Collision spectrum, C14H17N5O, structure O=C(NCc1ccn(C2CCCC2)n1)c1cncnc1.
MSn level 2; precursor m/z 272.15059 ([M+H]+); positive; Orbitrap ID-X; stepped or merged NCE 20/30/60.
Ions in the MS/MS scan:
mz: [69.06968,81.04445,99.05504,149.10700,204.08794,272.15076]
intensity: [7.9,76.2,19.3,100.0,4.0,13.2]
ion: ["C5H9+","C4H5N2+",null,"C9H13N2+","C9H10N5O+","C14H18N5O+"]
